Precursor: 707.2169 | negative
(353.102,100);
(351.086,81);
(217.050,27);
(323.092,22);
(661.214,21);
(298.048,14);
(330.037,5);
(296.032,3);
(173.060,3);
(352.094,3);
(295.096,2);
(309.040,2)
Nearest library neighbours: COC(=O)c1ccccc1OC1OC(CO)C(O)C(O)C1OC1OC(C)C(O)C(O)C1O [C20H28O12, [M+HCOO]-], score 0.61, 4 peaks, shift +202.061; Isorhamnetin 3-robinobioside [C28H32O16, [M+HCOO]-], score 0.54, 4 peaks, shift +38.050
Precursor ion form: [M+HCOO]-
Neutral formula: C32H38O15
Molecule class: Phenylpropanoids and polyketides > Flavonoids
To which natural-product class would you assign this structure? Shikimates and Phenylpropanoids; Flavonoids
Common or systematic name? Epimedoside A
In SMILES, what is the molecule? CC(C)=CCc1c(OC2OC(CO)C(O)C(O)C2O)cc(O)c2c(=O)c(OC3OC(C)C(O)C(O)C3O)c(-c3ccc(O)cc3)oc12
MS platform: Orbitrap ID-X
CE: merged NCE 15/20/60
